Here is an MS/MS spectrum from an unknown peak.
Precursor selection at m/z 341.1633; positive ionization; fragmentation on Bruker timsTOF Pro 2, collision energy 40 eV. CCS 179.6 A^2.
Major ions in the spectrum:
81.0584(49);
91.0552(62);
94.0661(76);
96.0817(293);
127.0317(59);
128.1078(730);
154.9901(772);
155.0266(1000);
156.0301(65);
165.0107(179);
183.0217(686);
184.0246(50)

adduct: [M+H]+
formula: C17H25ClN2O3
smiles: CCOc1cc(Cl)ccc1C(=O)N(C)CC1CC(OC)CN1C
